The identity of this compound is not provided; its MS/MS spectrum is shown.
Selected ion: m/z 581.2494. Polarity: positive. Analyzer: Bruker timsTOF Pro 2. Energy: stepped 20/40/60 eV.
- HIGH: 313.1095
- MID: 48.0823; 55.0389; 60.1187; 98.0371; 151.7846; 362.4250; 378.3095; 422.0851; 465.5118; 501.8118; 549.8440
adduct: [2M+H]+
neutral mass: 290.1201
formula: C14H18N4OS
groups: amide; secondary amine; pyrrolidine; thiophene; pyrazole
smiles: C1CNCC1n1ccc(NC(=O)CCc2cccs2)n1
